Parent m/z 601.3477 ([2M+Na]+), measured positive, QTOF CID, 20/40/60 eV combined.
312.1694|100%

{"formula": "C16H23N3O2"}
